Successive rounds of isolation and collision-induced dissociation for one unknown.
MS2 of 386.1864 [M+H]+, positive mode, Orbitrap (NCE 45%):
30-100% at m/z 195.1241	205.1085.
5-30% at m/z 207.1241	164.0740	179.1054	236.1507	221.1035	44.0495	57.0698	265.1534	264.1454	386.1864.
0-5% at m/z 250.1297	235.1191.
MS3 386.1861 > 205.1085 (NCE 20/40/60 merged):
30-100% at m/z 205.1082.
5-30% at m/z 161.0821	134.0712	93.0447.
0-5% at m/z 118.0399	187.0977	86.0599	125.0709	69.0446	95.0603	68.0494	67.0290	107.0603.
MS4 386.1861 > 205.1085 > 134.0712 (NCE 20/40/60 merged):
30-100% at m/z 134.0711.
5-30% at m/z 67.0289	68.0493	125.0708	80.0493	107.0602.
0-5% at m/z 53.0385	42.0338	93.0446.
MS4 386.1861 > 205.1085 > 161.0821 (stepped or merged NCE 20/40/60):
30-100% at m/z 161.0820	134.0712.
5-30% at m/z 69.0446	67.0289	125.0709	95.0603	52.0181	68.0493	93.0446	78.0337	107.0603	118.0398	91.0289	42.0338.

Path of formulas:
C16H28N5O4S+ -(C6H15NO3S)-> C10H13N4O+ -(C3H5NO)-> C7H8N3+
C16H28N5O4S+ -(C6H15NO3S)-> C10H13N4O+ -(C2H4O)-> C8H9N4+
{"formula": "C16H27N5O4S", "smiles": "CCCCS(=O)(=O)N(C)CC(=O)NCc1nccc(N2CCOCC2)n1"}
